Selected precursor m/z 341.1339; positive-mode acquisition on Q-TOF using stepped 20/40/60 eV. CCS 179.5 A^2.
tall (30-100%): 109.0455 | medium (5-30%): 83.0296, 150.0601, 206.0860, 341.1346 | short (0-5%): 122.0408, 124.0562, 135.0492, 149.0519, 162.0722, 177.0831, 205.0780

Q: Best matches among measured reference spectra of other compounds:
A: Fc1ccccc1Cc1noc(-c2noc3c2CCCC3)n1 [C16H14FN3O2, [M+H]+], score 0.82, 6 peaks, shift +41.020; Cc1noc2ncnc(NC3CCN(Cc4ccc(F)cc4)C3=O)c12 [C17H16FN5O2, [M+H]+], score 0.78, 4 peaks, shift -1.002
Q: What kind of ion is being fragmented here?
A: [M+H]+
Q: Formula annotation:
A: C16H21FN2O3S
Q: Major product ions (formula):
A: 149.0519 C8H6FN2+, 109.0455 C7H6F+
Q: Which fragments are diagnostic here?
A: 109.0455 = fluorobenzyl
Q: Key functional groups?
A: sulfone; benzene ring; aryl fluoride
Q: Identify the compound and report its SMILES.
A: CC(C)CCS(=O)(=O)C(C)c1nc(Cc2ccc(F)cc2)no1
